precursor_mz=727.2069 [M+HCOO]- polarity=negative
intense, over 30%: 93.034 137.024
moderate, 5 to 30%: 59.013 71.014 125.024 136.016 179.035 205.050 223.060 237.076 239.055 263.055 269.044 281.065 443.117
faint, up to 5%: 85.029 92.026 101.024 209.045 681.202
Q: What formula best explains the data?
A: C31H38O17
Q: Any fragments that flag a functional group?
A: 179.035 = caffeate
Q: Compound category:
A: Phenylpropanoids and polyketides > Cinnamic acids and derivatives > Hydroxycinnamic acids and derivatives
Q: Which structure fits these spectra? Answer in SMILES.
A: COc1cc(C=CC(=O)OC2C(O)C(CO)OC2(CO)OC2OC(COC(=O)c3ccc(O)cc3)C(O)C(O)C2O)cc(OC)c1OC
Q: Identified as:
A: Tenuifoliside A
Q: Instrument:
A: Orbitrap ID-X
Q: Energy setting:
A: merged NCE 20/30/60
